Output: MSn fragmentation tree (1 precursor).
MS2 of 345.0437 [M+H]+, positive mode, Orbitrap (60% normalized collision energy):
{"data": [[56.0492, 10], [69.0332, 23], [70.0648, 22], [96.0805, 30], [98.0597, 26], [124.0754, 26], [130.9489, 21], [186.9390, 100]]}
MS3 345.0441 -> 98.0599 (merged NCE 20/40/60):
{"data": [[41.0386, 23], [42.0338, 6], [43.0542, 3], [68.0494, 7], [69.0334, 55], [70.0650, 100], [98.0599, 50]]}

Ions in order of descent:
C13H18BrN2O4+ -(C8H10BrNO3)-> C5H8NO+
1. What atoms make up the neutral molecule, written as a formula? C13H17BrN2O4
2. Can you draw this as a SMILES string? Cc1cc(C(=O)NCC(O)CN2CCCC2=O)oc1Br
